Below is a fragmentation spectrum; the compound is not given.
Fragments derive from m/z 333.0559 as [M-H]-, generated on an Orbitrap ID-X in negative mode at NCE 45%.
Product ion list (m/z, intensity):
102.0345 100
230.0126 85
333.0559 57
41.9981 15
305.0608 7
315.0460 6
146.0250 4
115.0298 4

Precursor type [M-H]-; M(neutral) = 333.0559 + 1.0073 = 334.0632 Da.
Elemental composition C18H11ClN4O (+3.1 ppm, RDBE 15), picked from 52 formulas within 5 ppm.
Explained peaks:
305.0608 C17H10ClN4-, loss of carbon monoxide (CO)
230.0126 C11H5ClN3O-, loss of C7H5N
115.0298 C7H3N2-, loss of C11H7ClN2O
102.0345 C7H4N-, loss of C11H6ClN3O
41.9981 CNO-, loss of C17H10ClN3; cyanate
Fragment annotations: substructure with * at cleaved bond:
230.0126 *C(=O)Nc1cnc(-c2cccc(Cl)c2)nc1
102.0345 *c1ccc(C#N)cc1
Structure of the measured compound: N-[2-(3-chlorophenyl)pyrimidin-5-yl]-4-cyanobenzamide, C18H11ClN4O, N#Cc1ccc(C(=O)Nc2cnc(-c3cccc(Cl)c3)nc2)cc1.
